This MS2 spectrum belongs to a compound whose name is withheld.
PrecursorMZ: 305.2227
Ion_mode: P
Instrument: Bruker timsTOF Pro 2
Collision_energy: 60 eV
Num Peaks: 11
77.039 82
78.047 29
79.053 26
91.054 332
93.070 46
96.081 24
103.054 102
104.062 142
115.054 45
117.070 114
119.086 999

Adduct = [M+H]+
Precursor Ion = C18H29N2O2+
Formula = C18H28N2O2
Groups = carboxylic acid, tertiary amine, benzene ring
Smiles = CCc1cccc(CN2CCCC(N(C)CC(=O)O)CC2)c1
